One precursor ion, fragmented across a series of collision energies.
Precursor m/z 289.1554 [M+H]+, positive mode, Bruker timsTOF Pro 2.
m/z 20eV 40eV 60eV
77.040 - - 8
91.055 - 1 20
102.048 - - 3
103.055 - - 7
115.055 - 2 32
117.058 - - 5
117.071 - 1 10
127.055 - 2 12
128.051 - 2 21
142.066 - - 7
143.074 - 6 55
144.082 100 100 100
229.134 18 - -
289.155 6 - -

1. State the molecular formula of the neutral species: C16H20N2O3
2. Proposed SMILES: COC(=O)C(C)(C)NC(=O)Cn1cc(C)c2ccccc21
